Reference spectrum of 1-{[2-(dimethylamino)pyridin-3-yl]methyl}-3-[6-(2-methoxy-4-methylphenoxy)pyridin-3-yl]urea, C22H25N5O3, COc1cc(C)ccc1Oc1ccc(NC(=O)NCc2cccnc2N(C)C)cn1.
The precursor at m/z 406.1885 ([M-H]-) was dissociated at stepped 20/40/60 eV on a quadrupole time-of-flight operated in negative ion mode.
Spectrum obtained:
│ M/Z │ Height (%) │ Annotation │
│ 229.0985 │ 100 │ C13H13N2O2- │
│ 108.0331 │ 73 │  │
│ 406.1891 │ 22 │ C22H24N5O3- │
│ 214.0751 │ 11 │  │
Ion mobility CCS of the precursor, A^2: 216.9
